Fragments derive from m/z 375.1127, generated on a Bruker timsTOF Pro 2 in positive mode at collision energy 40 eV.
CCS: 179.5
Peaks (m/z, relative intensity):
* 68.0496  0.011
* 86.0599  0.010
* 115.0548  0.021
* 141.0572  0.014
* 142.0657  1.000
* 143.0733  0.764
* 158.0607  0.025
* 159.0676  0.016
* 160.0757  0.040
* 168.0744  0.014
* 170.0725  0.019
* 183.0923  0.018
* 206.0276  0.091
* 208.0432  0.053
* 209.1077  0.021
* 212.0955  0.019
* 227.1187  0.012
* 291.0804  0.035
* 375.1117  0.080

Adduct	[M+H]+
Neutral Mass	374.1049
Formula	C17H18N4O4S
Rdbe	11
Smiles	n1oc(C2CC(O)CN2S(=O)(=O)c2ccc(C)c3ncccc23)nc1C
Name	(3S,5R)-5-(3-methyl-1,2,4-oxadiazol-5-yl)-1-[(8-methylquinolin-5-yl)sulfonyl]pyrrolidin-3-ol
